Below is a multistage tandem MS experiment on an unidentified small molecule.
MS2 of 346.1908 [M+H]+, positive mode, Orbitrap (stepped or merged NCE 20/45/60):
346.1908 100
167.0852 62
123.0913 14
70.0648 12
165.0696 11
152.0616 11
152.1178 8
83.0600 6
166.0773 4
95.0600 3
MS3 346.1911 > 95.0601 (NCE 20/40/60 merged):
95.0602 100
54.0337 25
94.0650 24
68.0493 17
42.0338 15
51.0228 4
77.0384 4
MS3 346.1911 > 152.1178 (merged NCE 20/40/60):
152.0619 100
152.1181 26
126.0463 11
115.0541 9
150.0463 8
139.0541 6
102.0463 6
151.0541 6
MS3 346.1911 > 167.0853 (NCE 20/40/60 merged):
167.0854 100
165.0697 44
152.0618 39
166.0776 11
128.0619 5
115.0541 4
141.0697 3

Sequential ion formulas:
C22H24N3O+ -(C17H17NO)-> C5H7N2+
C22H24N3O+ -(C14H10O)-> C8H14N3+
C22H24N3O+ -(C9H13N3O)-> C13H11+
FORMULA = C22H23N3O
SMILES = Cc1nccn1CC1CN(C(=O)C(c2ccccc2)c2ccccc2)C1
